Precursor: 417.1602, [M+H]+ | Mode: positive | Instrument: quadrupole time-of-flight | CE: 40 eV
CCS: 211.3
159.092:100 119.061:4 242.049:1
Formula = C20H24N4O4S
Fragments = 159.092 C10H11N2+, 119.061 C7H7N2+
Groups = amide; sulfonamide; benzene ring; pyrrolidine; furan; imidazole
Smiles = Cc1oc(C(=O)NC(C)(C)c2nc3ccccc3[nH]2)cc1S(=O)(=O)N1CCCC1
